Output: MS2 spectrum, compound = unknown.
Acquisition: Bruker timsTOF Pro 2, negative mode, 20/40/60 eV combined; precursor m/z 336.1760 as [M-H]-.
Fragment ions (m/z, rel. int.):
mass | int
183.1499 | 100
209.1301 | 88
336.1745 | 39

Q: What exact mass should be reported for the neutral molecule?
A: 337.1824
Q: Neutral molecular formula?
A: C17H27N3O2S
Q: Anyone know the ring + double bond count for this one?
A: 6
Q: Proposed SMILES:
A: c1sc(CC)nc1CC(=O)NC1(C(=O)NCCC)CCCCC1
